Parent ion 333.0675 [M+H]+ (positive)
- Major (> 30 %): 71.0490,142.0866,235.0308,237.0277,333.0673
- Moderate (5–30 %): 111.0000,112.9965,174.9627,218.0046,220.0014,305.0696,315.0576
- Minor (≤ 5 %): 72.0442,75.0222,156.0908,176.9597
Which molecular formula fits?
C13H17ClN2O4S
What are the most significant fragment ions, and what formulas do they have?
315.0576 C13H16ClN2O3S+, 235.0308 C8H12ClN2O2S+, 218.0046 C8H9ClNO2S+, 174.9627 C6H4ClO2S+, 142.0866 C7H12NO2+, 111.0000 C6H4Cl+, 72.0442 C3H6NO+, 71.0490 C4H7O+
Which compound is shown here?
N-[2-(3-chlorobenzenesulfonamido)ethyl]oxolane-2-carboxamide
SMILES:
c1(S(=O)(=O)NCCNC(=O)C2CCCO2)cccc(Cl)c1
MS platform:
Bruker timsTOF Pro 2
Collision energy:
stepped 20/40/60 eV
Collision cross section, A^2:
174.0
